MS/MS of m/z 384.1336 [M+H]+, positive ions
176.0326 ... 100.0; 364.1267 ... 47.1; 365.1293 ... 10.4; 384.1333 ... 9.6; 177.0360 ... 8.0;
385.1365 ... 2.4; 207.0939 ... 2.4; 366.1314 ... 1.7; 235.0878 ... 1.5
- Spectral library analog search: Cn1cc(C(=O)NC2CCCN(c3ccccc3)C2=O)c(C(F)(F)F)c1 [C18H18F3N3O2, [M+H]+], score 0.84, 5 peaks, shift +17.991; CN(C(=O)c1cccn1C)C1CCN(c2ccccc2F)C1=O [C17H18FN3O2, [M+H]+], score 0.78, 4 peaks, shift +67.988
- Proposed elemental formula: C18H17F4N3O2
- Observed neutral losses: FH (hydrogen fluoride) to 364.1267
- Proposed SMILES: c1(C(=O)N(C)C2CCN(c3ccccc3F)C2=O)cn(C)cc1C(F)(F)F
- Instrument: Bruker timsTOF Pro 2
- Energy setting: 20 eV
- CCS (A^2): 181.3
